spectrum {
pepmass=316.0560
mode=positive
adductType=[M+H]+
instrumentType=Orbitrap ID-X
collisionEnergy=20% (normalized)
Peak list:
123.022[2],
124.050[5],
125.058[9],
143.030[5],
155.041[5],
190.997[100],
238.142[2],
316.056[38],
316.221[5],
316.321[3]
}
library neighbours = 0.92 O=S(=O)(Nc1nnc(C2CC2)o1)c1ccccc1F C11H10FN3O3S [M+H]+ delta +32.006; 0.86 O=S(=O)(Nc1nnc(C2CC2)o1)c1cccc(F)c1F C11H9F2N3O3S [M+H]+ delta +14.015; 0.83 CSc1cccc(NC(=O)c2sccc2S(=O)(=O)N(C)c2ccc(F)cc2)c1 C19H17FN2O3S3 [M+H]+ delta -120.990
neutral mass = 315.0489
candidate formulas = C12H11F2N3O3S (-0.6 ppm), C13H15FNO3PS (-2.2 ppm), C12H14ClF4NS (+5.0 ppm); 36 CHNOPSFCl formulas within 5 ppm
formula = C12H11F2N3O3S
fragments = 190.997 C7H5F2O2S+; 125.058 C5H7N3O+; 124.050 C5H6N3O+
smiles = Cc1cc(F)c(S(=O)(=O)Nc2nnc(C3CC3)o2)cc1F
